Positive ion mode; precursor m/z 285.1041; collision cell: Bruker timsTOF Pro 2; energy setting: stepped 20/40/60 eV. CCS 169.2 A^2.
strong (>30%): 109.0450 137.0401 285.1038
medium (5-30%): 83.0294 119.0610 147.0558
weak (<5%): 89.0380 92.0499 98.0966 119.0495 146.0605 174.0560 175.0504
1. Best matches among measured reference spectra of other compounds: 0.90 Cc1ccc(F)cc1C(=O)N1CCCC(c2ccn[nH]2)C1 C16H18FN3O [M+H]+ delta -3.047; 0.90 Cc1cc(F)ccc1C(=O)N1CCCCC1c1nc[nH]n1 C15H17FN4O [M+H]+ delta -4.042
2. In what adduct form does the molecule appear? [M+H]+
3. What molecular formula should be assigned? C16H13FN2O2
4. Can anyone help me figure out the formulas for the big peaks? 147.0558 C8H7N2O+; 137.0401 C8H6FO+; 109.0450 C7H6F+
5. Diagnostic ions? 109.0450 = fluorobenzyl
6. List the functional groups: amide; lactam; benzene ring; aryl fluoride
7. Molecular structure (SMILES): Cc1ccc(C(=O)Nc2ccc3c(c2)CC(=O)N3)cc1F
